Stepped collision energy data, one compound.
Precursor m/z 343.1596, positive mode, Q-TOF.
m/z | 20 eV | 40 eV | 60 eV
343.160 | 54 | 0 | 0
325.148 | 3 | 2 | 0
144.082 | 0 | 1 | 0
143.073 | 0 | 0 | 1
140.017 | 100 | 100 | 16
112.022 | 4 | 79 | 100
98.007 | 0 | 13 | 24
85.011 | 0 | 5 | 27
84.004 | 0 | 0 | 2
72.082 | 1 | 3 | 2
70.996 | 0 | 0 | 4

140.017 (C6H6NOS+) rules the low-energy spectrum, and 112.022 (C5H6NS+) rules the high-energy one.
{"adduct": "[M+H]+", "fragments": "140.017 C6H6NOS+; 112.022 C5H6NS+; 98.007 C4H4NS+", "formula": "C18H22N4OS", "smiles": "CN(C)CCn1ccc2ccc(NC(=O)CCc3cscn3)cc21", "name": "N-{1-[2-(dimethylamino)ethyl]-1H-indol-6-yl}-3-(1,3-thiazol-4-yl)propanamide"}
